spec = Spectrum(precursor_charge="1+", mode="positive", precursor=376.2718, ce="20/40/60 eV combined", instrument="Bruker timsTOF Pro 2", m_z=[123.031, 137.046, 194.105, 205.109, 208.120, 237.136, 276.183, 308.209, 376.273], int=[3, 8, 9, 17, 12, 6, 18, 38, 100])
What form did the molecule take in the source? [M+H]+. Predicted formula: C20H33N5O2. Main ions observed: 308.209 C15H26N5O2+, 276.183 C14H22N5O+, 237.136 C11H17N4O2+, 208.120 C9H14N5O+, 205.109 C10H13N4O+, 194.105 C8H12N5O+. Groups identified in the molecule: amide, methoxy, piperidine, pyrrolidine. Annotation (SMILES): COCC1(C)CCN(c2nnc(C(=O)N3CCCC3)n2CCC2CC2)CC1.
